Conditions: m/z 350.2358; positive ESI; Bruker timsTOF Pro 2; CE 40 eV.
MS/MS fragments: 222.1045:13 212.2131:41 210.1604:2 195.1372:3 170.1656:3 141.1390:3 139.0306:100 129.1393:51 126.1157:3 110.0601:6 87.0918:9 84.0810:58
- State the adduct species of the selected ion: [M+H]+
- Suggest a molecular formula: C18H28FN5O
- Output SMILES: CC(C)N1CCN(C2CCN(C(=O)Nc3ccncc3F)CC2)CC1
